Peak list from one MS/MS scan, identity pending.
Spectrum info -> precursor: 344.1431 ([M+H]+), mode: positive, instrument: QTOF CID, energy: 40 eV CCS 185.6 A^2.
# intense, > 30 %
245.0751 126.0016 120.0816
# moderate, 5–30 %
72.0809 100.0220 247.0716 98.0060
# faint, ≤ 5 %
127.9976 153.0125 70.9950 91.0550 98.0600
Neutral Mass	343.1354
Precursor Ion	C18H22N3O2S+
Fragments	245.0751 C13H13N2OS+, 153.0125 C6H5N2OS+, 126.0016 C5H4NOS+, 120.0816 C8H10N+, 100.0220 C4H6NS+, 98.0060 C4H4NS+, 72.0809 C4H10N+
Diagnostic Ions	120.0816 = phenylalanine immonium
Formula	C18H21N3O2S
Rdbe	10
Groups	amide, benzene ring, pyrrolidine, thiazole
Smiles	Cc1ncsc1C(=O)NC(Cc1ccccc1)C(=O)N1CCCC1
Name	4-methyl-N-[1-oxo-3-phenyl-1-(pyrrolidin-1-yl)propan-2-yl]-1,3-thiazole-5-carboxamide
